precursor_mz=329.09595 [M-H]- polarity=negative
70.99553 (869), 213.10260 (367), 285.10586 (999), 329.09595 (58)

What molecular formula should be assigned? C17H18N2O3S
Substructures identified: carboxylic acid; amide; benzene ring; thiazole
Putative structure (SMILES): Cc1nc(CNC(=O)C2CCCc3ccccc32)sc1C(=O)O
Instrument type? Orbitrap ID-X
CE: NCE 20
